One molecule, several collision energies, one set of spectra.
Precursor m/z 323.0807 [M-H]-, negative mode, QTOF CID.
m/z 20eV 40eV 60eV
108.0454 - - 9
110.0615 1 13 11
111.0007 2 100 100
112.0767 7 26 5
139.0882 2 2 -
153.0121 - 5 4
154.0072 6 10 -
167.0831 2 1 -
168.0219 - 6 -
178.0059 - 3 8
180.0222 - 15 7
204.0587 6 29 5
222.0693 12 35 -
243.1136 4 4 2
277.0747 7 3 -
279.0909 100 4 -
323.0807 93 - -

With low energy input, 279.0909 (C14H16ClN2O2-) is the prominent product ion; with high energy input, 111.0007 (C6H4Cl-) is.
- Annotate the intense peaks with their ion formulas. 279.0909 C14H16ClN2O2-; 222.0693 C12H13ClNO-; 204.0587 C12H11ClN-; 180.0222 C9H7ClNO-; 112.0767 C6H10NO-; 111.0007 C6H4Cl-; 110.0615 C6H8NO-
- Elemental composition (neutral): C15H17ClN2O4
- Proposed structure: C(=O)(O)C1CCC(C(=O)NC)CN1C(=O)c1ccc(Cl)cc1
- Chemical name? (2S,5S)-1-(4-chlorobenzoyl)-5-(methylcarbamoyl)piperidine-2-carboxylic acid
